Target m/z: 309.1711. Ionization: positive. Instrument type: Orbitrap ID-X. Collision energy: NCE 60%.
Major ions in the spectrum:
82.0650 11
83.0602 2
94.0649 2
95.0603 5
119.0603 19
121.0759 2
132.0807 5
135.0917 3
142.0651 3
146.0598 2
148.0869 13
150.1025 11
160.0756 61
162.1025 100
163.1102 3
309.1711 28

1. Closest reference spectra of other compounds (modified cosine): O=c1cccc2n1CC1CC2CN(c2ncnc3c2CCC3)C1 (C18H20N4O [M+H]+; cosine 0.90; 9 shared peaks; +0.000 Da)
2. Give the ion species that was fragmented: [M+H]+
3. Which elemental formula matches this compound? C18H20N4O
4. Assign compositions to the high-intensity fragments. 162.1025 C9H12N3+, 160.0756 C10H10NO+, 119.0603 C7H7N2+
5. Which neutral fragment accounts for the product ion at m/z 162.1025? C9H9NO
6. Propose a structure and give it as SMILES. O=c1cccc2n1CC1CC2CN(c2ccnc(C3CC3)n2)C1
